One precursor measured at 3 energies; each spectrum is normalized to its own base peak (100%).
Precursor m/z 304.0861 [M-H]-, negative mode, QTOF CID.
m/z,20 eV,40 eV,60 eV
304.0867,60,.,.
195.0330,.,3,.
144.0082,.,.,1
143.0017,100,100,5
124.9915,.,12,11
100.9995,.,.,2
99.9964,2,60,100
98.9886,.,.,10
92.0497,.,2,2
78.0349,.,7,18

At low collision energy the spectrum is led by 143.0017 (C5H4ClN2O-); at high energy, 99.9964 (C4H3ClN-) takes over.
Which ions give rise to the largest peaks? 143.0017 C5H4ClN2O-; 124.9915 C5H2ClN2-; 99.9964 C4H3ClN-; 78.0349 C5H4N-
Neutral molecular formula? C15H16ClN3O2
What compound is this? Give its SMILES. O=C(NC1CCCOC1c1ccncc1)c1cc(Cl)c[nH]1
